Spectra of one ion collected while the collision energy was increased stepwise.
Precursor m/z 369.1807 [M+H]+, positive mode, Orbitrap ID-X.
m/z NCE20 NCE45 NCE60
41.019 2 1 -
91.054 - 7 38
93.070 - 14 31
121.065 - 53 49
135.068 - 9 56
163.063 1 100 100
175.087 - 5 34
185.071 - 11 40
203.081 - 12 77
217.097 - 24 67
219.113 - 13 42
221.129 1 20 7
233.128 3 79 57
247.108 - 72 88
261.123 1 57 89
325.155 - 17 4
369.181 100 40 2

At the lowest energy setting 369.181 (C21H25N2O4+) is the base peak; at the highest, 163.063 (C9H9NO2+) is.
Fragment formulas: 325.155 C19H21N2O3+, 261.123 C14H17N2O3+, 247.108 C13H15N2O3+, 233.128 C13H17N2O2+, 221.129 C12H17N2O2+, 219.113 C12H15N2O2+, 217.097 C12H13N2O2+, 203.081 C11H11N2O2+
Determine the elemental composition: C21H24N2O4
Inferred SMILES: COc1cc(NC(=O)COc2cccc(C)c2)ccc1N1CCCCC1=O
